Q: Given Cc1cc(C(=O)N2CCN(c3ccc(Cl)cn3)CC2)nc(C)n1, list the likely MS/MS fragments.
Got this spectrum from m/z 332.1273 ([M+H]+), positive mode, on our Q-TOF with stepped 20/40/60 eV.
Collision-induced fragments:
#mass;height;label
332.1282;1.00;C16H19ClN5O+
178.0984;0.65;C9H12N3O+
107.0610;0.43;C6H7N2+
155.0377;0.29;C7H8ClN2+
134.0721;0.18;C7H8N3+
289.0859;0.10;C14H14ClN4O+
314.1174;0.09;C16H17ClN5+
111.9954;0.09;C5H3ClN+
182.0490;0.07;C8H9ClN3+
204.1147;0.03;
66.0349;0.03;C4H4N+
174.1037;0.03;
119.0607;0.03;C7H7N2+
109.0763;0.02;C6H9N2+
Ion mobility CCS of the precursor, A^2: 173.2
